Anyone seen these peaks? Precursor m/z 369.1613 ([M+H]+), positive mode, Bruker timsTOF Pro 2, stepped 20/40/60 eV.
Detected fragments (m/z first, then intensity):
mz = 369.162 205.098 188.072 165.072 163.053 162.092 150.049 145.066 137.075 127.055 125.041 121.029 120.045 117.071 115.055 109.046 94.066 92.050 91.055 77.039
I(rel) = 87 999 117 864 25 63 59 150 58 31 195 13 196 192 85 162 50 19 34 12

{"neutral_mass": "368.1536", "precursor_ion": "C21H22FN2O3+", "fragments": "165.072 C10H10FO+, 150.049 C9H7FO+, 137.075 C9H10F+, 127.055 C7H8FO+, 125.041 C7H6FO+, 109.046 C7H6F+", "diagnostic_ions": "109.046 = fluorobenzyl", "formula": "C21H21FN2O3", "rdbe": "12", "groups": "amide; benzene ring; aryl fluoride", "name": "4-cyclopropaneamido-N-(9-fluoro-2,3,4,5-tetrahydro-1-benzoxepin-5-yl)benzamide", "smiles": "O=C(NC1CCCOc2c(F)cccc21)c1ccc(NC(=O)C2CC2)cc1"}
